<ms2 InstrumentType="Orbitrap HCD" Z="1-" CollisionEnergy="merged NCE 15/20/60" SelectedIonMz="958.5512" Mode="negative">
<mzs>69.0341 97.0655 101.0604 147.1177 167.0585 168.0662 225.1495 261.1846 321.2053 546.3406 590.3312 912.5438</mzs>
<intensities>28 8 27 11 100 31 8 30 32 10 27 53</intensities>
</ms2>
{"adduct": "[M+HCOO]-", "formula": "C51H79NO13", "fragments": "912.5438 C51H78NO13-, 101.0604 C5H9O2-, 97.0655 C6H9O-, 69.0341 C4H5O-", "neutral_losses": "CH2O2 (formic acid from the adduct) to 912.5438", "groups": "lactone, lactam, ketone, alcohol, methoxy, piperidine", "smiles": "COC1CC(CC(C)C2CC(=O)C(C)C=C(C)C(O)C(OC)C(=O)C(C)CC(C)C=CC=CC=C(C)C(OC)CC3CCC(C)C(O)(O3)C(=O)C(=O)N3CCCCC3C(=O)O2)CCC1O", "name": "Rapamycin", "reported_from": "Streptomyces hygroscopicus, Streptomyces rapamycinicus, Streptomyces iranensis"}
